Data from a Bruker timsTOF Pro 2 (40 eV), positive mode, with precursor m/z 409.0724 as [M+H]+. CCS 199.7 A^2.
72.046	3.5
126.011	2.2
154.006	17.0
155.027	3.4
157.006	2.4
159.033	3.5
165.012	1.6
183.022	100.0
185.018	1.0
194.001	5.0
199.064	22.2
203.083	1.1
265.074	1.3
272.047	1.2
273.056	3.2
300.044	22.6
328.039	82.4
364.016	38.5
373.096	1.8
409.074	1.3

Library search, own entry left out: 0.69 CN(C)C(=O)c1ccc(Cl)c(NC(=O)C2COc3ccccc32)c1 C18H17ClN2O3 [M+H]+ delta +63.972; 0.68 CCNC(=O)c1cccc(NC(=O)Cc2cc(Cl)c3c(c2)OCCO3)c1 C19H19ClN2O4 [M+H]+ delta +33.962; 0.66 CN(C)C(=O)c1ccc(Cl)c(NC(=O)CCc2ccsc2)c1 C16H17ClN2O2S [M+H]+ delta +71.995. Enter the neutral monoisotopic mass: 408.0644. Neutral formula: C19H18Cl2N2O4. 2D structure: c1(Cl)cc(CC(=O)Nc2cc(C(=O)N(C)C)ccc2Cl)cc2c1OCCO2.
